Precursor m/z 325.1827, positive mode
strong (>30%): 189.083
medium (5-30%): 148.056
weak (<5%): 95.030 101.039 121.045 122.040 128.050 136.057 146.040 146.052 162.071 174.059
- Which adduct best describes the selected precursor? [M+H]+
- What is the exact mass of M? 324.1750
- MolecularFormula: C19H21FN4
- What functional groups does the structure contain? secondary amine; benzene ring; pyridine; pyrazole; aryl fluoride
- Assigned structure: Cc1nn(-c2cccc(F)c2)cc1CNC(C)Cc1ccncc1
- Instrument: Bruker timsTOF Pro 2
- Energy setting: 40 eV
- CCS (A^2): 185.4
